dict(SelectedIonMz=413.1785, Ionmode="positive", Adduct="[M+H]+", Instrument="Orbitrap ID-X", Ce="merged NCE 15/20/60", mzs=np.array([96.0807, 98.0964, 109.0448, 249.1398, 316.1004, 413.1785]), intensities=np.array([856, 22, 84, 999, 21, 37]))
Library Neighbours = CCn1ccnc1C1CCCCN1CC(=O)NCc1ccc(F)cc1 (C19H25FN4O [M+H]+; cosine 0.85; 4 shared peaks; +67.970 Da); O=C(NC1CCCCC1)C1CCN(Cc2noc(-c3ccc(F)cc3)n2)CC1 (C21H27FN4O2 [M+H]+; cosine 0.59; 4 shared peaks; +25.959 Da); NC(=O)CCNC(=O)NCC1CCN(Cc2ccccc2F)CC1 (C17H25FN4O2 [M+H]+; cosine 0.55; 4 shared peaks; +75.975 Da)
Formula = C22H22F2N4O2
Precursor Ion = C22H23F2N4O2+
Diagnostic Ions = 109.0448 = fluorobenzyl
Name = 2-{2-[3-(4-FLUOROPHENYL)-1,2,4-OXADIAZOL-5-YL]PIPERIDIN-1-YL}-N-[(4-FLUOROPHENYL)METHYL]ACETAMIDE
Smiles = O=C(CN1CCCCC1c1nc(-c2ccc(F)cc2)no1)NCc1ccc(F)cc1
